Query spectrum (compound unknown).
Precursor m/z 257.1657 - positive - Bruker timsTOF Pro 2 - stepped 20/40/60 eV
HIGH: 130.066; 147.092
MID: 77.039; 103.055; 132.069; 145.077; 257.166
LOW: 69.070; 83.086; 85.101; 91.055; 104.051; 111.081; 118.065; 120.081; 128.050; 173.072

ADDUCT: [M+H]+
NEUTRAL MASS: 256.1576
PRECURSOR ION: C16H21N2O+
FRAGMENTS: 147.092 C9H11N2+; 145.077 C9H9N2+; 130.066 C9H8N+
DIAGNOSTIC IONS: 77.039 = phenyl
FORMULA: C16H20N2O
RDBE: 8
GROUPS: amide, benzene ring, indole
SMILES: C=CC(C)(C)CC(=O)Nc1c(C)[nH]c2ccccc12
